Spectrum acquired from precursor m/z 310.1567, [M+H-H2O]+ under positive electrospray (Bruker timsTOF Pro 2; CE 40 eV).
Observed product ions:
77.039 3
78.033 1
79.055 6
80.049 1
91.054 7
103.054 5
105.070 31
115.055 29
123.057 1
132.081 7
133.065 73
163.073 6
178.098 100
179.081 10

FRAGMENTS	179.081 C9H11N2O2+; 178.098 C9H12N3O+; 133.065 C9H9O+; 115.055 C9H7+; 105.070 C8H9+
DIAGNOSTIC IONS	91.054 = benzyl/tropylium, 77.039 = phenyl
FORMULA	C18H21N3O3
SMILES	CCc1n[nH]c(=O)c(C(=O)NC2c3ccccc3CC2O)c1CC
